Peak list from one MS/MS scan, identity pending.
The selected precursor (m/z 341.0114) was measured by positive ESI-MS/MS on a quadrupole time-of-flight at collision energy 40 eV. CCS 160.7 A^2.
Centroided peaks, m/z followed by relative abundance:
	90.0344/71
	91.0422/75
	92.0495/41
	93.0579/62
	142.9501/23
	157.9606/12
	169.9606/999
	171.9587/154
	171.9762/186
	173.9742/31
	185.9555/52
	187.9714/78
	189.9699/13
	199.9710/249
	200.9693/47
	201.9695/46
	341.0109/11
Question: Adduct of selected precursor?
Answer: [M+H]+
Question: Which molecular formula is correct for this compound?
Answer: C11H12BrF3N2O2
Question: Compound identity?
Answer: N-[(5-bromo-2-methoxypyridin-3-yl)methyl]-3,3,3-trifluoro-2-methylpropanamide
Question: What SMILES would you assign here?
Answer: COc1ncc(Br)cc1CNC(=O)C(C)C(F)(F)F
